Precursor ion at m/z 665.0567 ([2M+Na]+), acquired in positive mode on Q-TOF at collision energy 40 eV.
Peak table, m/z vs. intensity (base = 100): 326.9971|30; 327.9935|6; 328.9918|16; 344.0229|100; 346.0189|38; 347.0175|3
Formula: C14H12ClN3O2S
Ion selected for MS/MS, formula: C28H24Cl2N6NaO4S2+
